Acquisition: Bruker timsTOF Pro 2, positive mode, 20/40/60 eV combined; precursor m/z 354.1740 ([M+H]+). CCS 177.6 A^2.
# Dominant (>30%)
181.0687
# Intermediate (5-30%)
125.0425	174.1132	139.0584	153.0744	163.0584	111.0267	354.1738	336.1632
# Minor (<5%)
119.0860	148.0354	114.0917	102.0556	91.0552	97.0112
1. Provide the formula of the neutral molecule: C18H27NO4S
2. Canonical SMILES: Cc1cc(CCCC(=O)N(CCC(=O)O)C2CCOCC2)c(C)s1
